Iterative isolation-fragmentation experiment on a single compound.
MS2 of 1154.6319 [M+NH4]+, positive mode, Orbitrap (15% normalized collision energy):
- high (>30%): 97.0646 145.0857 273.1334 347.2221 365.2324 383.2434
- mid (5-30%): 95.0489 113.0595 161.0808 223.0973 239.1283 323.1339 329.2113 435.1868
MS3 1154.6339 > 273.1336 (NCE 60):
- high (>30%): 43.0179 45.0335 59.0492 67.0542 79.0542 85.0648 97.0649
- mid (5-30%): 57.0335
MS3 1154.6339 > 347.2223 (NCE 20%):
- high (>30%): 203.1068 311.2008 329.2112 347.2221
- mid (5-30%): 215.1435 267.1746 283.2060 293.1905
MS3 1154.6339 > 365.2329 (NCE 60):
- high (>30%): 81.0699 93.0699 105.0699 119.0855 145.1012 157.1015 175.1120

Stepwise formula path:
C55H96NO24+ -(C34H65NO20)-> C21H31O4+
C55H96NO24+ -(C34H63NO19)-> C21H33O5+
Which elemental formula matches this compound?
C55H92O24
Classify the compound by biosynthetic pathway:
Terpenoids > Steroids
Proposed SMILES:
C1(OC2C(C)OC(OC3C(C)OC(OC4CCC5(C)C(=CCC6(O)C5C(O)C(O)C5(C)C(C(C)O)CCC65O)C4)CC3OC)CC2OC)CC(OC)C(OC2OC(C)C(OC3OC(CO)C(O)C(O)C3O)C(OC)C2O)C(C)O1
Has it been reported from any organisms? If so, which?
Hoya carnosa
